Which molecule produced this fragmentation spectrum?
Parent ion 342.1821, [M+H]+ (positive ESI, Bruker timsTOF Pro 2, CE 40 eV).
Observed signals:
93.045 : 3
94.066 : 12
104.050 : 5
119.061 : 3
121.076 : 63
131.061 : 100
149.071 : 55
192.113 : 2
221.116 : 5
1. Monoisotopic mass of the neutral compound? 341.1739
2. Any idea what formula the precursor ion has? C19H24N3O3+
3. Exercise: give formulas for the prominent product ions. 149.071 C8H9N2O+; 131.061 C8H7N2+; 121.076 C7H9N2+; 119.061 C7H7N2+; 104.050 C7H6N+
4. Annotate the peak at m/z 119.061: C7H7N2+
5. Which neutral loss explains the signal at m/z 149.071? C11H15NO2
6. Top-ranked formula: C19H23N3O3
7. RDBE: 10
8. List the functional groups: amide, methoxy, aniline nitrogen, benzene ring, pyridine, morpholine
9. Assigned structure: CCNc1cccnc1C(=O)N1CCOC(c2cccc(OC)c2)C1
